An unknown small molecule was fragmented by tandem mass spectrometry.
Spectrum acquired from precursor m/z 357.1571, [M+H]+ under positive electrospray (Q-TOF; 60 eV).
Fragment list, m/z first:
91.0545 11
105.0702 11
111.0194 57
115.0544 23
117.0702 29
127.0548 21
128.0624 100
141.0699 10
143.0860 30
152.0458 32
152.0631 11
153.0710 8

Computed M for [M+H]+: 357.1571 - 1.0073 = 356.1498
Mass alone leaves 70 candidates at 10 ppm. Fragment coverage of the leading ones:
C15H21FN4O5 +0.6 ppm, 100%
C11H20N10O2S +1.9 ppm, 100%
C18H20N4O4 +3.8 ppm, 100%
Parsimony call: C18H20N4O4 (+3.8 ppm, RDBE 11) beats C15H21FN4O5, which covers the fragments equally but needs more heteroatom kinds.
So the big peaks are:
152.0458 C6H6N3O2+, loss of C12H15NO2
143.0860 C11H11+, loss of C7H10N4O4
128.0624 C10H8+, loss of C8H13N4O4
117.0702 C9H9+, loss of C9H12N4O4
115.0544 C9H7+, loss of C9H14N4O4
Suggested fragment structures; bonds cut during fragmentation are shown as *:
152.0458 *C(=O)Nc1cc(OC)ncn1
Correct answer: COc1cc(NC(=O)N2CCC(c3ccccc3C(=O)O)CC2)ncn1 with formula C18H20N4O4
